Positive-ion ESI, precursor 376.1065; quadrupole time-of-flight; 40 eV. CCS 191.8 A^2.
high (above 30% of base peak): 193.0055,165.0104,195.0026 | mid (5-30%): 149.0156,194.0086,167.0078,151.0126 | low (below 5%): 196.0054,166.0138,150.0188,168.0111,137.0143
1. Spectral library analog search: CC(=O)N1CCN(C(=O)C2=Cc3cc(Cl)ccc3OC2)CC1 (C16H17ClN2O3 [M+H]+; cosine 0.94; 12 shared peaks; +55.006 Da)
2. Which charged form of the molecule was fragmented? [M+H]+
3. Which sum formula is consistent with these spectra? C18H18ClN3O4
4. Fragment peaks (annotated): 193.0055 C10H6ClO2+; 165.0104 C9H6ClO+; 149.0156 C9H6Cl+
5. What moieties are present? amide; methoxy; benzene ring; pyrrolidine; aryl chloride
6. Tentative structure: COC1CC(c2nnc(C)o2)N(C(=O)C2=Cc3cc(Cl)ccc3OC2)C1
7. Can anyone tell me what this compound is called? 2-[(2R,4S)-1-(6-chloro-2H-chromene-3-carbonyl)-4-methoxypyrrolidin-2-yl]-5-methyl-1,3,4-oxadiazole
